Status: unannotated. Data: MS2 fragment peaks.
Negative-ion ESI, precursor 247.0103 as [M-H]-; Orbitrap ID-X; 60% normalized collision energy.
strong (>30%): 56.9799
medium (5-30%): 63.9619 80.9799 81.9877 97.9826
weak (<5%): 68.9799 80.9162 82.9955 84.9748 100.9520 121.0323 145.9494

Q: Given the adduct [M-H]-, what is the neutral mass? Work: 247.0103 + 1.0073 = 248.0176 Da.
5 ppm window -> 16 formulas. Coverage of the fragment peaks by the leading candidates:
C9H12O4S2 -0.5 ppm, 97%
C7H6F2N4O2S -1.5 ppm, 95%
C8H10FN2O2PS -3.6 ppm, 96%
C6H10F2O6S +3.9 ppm, 89%
For C9H12O4S2, m/z 100.9520 corresponds to C3HS2-; C8H10FN2O2PS offers no such fragment.
Going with C9H12O4S2 here - most fragments fit it, -0.5 ppm off, RDBE 4.
So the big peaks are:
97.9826 C4H2OS-, loss of C5H9O3S
81.9877 C4H2S-, loss of C5H9O4S
80.9799 C4HS-, loss of C5H10O4S
63.9619 O2S-, loss of C9H11O2S
56.9799 C2HS-, loss of C7H10O4S
Give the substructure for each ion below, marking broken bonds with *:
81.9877 *c1ccc(*)s1
80.9799 *c1ccc(*)s1
All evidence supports C9H12O4S2 with the connectivity c1cc(S(=O)(=O)C(C)(C)C)sc1C(=O)O.
